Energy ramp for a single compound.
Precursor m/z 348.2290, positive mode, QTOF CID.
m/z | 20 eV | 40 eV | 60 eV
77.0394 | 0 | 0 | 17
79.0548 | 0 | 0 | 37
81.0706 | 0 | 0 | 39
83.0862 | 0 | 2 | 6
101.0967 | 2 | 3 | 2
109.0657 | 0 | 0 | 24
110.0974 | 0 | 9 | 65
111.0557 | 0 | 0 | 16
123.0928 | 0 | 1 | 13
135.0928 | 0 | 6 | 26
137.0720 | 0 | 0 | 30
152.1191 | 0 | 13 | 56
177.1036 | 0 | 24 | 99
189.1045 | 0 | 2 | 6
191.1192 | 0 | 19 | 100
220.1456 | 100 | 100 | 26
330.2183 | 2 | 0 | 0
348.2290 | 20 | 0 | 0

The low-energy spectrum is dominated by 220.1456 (C12H18N3O+), the high-energy spectrum by 191.1192 (C11H15N2O+).
1. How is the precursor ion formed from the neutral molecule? [M+H]+
2. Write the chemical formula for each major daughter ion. 220.1456 C12H18N3O+; 191.1192 C11H15N2O+; 177.1036 C10H13N2O+; 152.1191 C8H14N3+; 137.0720 C7H9N2O+; 135.0928 C8H11N2+; 123.0928 C7H11N2+; 111.0557 C5H7N2O+
3. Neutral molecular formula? C19H29N3O3
4. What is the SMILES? CCC(CC)(CO)C(=O)N1CC2CCCC2(c2nnc(C3CC3)o2)C1
